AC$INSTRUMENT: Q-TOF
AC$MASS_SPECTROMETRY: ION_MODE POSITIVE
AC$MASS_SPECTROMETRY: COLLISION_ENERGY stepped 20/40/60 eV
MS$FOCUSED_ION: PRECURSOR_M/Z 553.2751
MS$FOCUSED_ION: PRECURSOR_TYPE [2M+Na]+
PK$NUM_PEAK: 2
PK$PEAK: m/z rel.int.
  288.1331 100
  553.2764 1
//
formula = C13H19N3O3
